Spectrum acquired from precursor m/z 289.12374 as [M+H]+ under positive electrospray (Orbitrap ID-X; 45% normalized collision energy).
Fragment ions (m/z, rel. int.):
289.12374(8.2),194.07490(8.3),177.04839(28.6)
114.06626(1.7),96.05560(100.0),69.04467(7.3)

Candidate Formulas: C14H22Cl2N2 (+1.6 ppm), C10H23ClFN2O2P (-1.8 ppm), C13H16N6S (+2.6 ppm); 18 CHNOPSFCl formulas within 5 ppm
Formula: C13H16N6S
Rdbe: 9
Groups: thiophene; pyrimidine
Smiles: CCc1cc2c(NCc3cnn(C)n3)nc(C)nc2s1
